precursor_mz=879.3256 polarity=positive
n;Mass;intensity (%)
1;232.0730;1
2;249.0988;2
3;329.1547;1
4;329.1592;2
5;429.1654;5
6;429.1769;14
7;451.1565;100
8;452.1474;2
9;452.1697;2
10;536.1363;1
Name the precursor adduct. [2M+Na]+
Empirical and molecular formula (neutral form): C19H23F3N4O4
Which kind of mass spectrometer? Bruker timsTOF Pro 2
CE: stepped 20/40/60 eV
Collision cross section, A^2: 284.4
